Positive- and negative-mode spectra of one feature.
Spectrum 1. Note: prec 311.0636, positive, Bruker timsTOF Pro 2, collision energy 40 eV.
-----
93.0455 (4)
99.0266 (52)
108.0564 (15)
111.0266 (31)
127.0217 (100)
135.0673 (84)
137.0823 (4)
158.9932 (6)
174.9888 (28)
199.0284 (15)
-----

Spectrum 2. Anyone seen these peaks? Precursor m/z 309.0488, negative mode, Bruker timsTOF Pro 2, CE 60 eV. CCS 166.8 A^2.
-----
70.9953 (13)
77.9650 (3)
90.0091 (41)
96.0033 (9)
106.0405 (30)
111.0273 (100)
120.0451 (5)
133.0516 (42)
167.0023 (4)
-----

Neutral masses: 310.0563 from 311.0636 as [M+H]+, 310.0561 from 309.0488 as [M-H]-.
Question: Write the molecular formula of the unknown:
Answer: C12H14N4O2S2
Question: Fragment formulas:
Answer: from the [M+H]+ precursor, 174.9888 C6H7O2S2+, 135.0673 C6H7N4+, 111.0266 C6H7S+, 108.0564 C5H6N3+, 99.0266 C5H7S+
Question: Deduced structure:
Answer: Cc1cc(S(=O)(=O)Nc2c(C#N)c(C)nn2C)sc1C
